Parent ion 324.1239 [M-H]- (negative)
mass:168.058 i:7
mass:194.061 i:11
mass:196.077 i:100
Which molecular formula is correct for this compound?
C19H19NO4
Identify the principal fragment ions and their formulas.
196.077 C13H10NO-, 194.061 C13H8NO-, 168.058 C12H8O-
Groups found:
carboxylic acid, amide, methoxy, benzene ring
Any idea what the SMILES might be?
COc1ccc(-c2ccc(CNC(=O)C3(C(=O)O)CC3)cc2)cc1
Which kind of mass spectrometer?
Bruker timsTOF Pro 2
Energy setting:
60 eV
Collision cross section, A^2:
205.3
